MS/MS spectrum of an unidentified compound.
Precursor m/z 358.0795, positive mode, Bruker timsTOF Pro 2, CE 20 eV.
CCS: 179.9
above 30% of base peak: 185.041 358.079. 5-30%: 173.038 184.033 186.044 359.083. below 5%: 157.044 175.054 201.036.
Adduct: [M+H]+
Neutral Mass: 357.0714
Precursor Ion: C15H18ClFN3O2S+
Formula: C15H17ClFN3O2S
Groups: aniline nitrogen; sulfonamide; benzene ring; imidazole; aryl fluoride; aryl chloride
Name: 5-chloro-8-fluoro-1-{[1-(propan-2-yl)-1H-imidazol-4-yl]sulfonyl}-1,2,3,4-tetrahydroquinoline
Smiles: CC(C)n1cnc(S(=O)(=O)N2CCCc3c(Cl)ccc(F)c32)c1
